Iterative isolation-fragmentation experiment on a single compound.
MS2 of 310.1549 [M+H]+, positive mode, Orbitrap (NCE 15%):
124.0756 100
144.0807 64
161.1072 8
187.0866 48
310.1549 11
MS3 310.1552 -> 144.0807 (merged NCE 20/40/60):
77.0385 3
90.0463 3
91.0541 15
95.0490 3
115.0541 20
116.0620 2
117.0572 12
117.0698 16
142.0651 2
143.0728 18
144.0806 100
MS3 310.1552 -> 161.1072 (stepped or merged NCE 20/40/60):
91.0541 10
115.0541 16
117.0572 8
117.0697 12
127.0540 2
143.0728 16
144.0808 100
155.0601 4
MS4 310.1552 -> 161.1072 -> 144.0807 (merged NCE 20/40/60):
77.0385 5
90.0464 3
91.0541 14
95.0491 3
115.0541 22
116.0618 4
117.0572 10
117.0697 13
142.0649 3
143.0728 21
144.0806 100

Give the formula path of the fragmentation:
C18H20N3O2+ -(C8H10N2O2)-> C10H10N+
C18H20N3O2+ -(C8H7NO2)-> C10H13N2+ -(H3N)-> C10H10N+
Give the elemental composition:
C18H19N3O2
Which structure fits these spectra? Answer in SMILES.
COc1ccccc1NC(=O)NCCc1c[nH]c2ccccc12
